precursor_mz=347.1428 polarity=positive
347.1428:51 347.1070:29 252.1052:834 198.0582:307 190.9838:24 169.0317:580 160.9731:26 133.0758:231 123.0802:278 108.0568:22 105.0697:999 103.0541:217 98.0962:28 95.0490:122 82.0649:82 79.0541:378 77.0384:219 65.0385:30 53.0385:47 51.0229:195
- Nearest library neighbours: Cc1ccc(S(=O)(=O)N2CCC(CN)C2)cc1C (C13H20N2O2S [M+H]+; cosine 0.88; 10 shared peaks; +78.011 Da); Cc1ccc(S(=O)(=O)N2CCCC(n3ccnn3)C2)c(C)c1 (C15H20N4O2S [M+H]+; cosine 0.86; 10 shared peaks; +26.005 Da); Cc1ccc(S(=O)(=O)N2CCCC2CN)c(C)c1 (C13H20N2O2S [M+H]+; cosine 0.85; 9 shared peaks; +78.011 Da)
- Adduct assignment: [M+H]+
- Formulas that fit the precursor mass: C18H22N2O3S (+1.2 ppm), C18H20ClFN4 (-1.5 ppm), C12H28Cl2N4OS (-1.6 ppm), C9H23ClN6O6 (-3.6 ppm); 41 CHNOPSFCl formulas within 5 ppm
- What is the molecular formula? C18H22N2O3S
- Note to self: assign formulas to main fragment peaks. 252.1052 C13H18NO2S+, 198.0582 C9H12NO2S+, 169.0317 C8H9O2S+, 133.0758 C8H9N2+, 105.0697 C8H9+
- Which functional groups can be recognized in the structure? sulfonamide, benzene ring, pyridine, piperidine
- Can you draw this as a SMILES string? O=S(=O)(c1ccc(C)cc1C)N1CCCC(Oc2ccncc2)C1
- Instrument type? Orbitrap ID-X, MSn scans merged into one pseudo-MS2
- Energy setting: NCE 15/20/30/40/60 merged
